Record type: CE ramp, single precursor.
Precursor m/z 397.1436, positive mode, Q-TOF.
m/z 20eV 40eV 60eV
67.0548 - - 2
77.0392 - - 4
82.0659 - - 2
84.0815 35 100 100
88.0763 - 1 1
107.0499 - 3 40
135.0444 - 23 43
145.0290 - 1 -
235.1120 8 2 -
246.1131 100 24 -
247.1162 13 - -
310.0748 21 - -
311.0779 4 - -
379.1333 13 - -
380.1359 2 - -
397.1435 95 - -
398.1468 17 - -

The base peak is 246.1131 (C14H16NO3+) when the collision energy is low and 84.0815 (C5H10N+) when it is high.
ADDUCT	[M+H]+
FRAGMENTS	379.1333 C18H23N2O5S+, 310.0748 C14H16NO5S+, 246.1131 C14H16NO3+, 135.0444 C8H7O2+, 107.0499 C7H7O+, 84.0815 C5H10N+
FORMULA	C18H24N2O6S
SMILES	O=C(O)c1ccc(CC(=O)N2CCCC(S(=O)(=O)N3CCOCC3)C2)cc1
